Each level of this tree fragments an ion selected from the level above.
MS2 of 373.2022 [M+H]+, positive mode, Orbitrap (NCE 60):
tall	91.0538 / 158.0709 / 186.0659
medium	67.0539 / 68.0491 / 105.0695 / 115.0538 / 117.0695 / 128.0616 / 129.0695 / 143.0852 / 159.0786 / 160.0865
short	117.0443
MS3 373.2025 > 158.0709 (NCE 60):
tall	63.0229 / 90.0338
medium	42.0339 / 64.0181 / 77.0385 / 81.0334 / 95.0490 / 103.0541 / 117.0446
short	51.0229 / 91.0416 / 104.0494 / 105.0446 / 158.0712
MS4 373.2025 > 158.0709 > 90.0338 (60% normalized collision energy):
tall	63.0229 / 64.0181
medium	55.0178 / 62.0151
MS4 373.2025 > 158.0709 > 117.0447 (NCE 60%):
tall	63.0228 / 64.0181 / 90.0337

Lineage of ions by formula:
C23H25N4O+ -(C14H17NO)-> C9H8N3+ -(C3H4N2)-> C6H4N+
C23H25N4O+ -(C14H17NO)-> C9H8N3+ -(C2H3N)-> C7H5N2+
Question: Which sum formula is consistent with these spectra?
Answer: C23H24N4O
Question: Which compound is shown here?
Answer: (1R,3R,5S)-8-[4-(5-methyl-4H-1,2,4-triazol-3-yl)benzoyl]-3-phenyl-8-azabicyclo[3.2.1]octane
Question: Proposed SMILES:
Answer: Cc1nc(-c2ccc(C(=O)N3C4CCC3CC(c3ccccc3)C4)cc2)n[nH]1
